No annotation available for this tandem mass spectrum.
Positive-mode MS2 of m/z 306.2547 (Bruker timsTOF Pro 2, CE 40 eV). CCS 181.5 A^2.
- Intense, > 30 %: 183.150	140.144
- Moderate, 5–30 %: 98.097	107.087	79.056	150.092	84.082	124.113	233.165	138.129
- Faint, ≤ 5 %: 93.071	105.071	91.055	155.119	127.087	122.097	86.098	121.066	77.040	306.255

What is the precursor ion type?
[M+H]+
Proposed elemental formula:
C18H31N3O
Give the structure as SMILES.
CCCCN1CCC(NC(=O)N2CC3CC=CCC3C2)CC1
